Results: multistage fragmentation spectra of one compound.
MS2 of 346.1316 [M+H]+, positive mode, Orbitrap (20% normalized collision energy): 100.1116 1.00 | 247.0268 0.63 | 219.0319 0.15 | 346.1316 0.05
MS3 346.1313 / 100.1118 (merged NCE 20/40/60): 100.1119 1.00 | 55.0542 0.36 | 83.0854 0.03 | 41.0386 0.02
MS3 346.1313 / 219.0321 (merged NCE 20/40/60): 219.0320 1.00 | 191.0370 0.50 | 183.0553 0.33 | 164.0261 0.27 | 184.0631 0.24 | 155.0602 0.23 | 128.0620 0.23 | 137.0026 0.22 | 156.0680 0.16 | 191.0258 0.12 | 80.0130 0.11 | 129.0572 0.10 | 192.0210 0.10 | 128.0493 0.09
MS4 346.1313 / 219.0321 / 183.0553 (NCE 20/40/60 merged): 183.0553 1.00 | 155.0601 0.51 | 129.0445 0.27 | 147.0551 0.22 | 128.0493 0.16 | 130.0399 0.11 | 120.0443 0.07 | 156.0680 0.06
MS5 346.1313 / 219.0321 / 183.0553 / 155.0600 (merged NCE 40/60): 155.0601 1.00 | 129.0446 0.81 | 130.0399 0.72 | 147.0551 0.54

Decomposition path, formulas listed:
C18H21ClN3O2+, minus C12H7ClN2O2 gives C6H14N+
C18H21ClN3O2+, minus C7H13NO gives C11H8ClN2O+, minus ClH gives C11H7N2O+, minus CO gives C10H7N2+
Question: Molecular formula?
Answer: C18H20ClN3O2
Question: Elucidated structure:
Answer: O=C(Cn1nc(-c2ccc(Cl)cc2)ccc1=O)N1CCCCCC1
